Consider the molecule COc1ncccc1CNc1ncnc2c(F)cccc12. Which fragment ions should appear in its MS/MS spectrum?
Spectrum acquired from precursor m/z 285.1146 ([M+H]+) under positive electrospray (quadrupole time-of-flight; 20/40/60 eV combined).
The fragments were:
92.0503 [63]
94.0659 [12]
122.0607 [62]
285.1154 [100]
Ion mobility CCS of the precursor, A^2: 162.6
